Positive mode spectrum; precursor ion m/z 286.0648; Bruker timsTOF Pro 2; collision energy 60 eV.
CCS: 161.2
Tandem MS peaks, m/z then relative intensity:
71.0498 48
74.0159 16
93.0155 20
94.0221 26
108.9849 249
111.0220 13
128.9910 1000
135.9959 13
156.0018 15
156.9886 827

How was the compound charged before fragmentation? [M+H]+. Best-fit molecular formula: C13H13ClFNO3. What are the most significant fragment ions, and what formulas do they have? 128.9910 C6H3ClF+, 71.0498 C4H7O+. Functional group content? carboxylic acid; amide; benzene ring; aryl fluoride; aryl chloride. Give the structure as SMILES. O=C(O)CC(NC(=O)c1cc(Cl)ccc1F)C1CC1.
